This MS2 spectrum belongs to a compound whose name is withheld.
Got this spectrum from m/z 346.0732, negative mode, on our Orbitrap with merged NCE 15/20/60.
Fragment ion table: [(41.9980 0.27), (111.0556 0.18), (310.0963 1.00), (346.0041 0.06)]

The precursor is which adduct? [M+Cl]-
Chemical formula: C14H18ClN3O3
Annotated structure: CCOC(=O)N1CCN(C(=O)Nc2cccc(Cl)c2)CC1
What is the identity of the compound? ethyl 4-[(3-chlorophenyl)carbamoyl]piperazine-1-carboxylate
